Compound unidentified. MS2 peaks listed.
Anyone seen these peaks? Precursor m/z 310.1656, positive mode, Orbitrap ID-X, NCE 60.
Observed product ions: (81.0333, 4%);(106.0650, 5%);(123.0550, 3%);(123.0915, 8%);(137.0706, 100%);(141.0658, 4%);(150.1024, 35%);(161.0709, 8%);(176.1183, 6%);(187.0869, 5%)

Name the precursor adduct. [M+H]+
Formula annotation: C17H19N5O
Resolved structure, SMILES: Cc1nn(C)c(C)c1C(=O)N1CC(n2cnc3ccccc32)C1
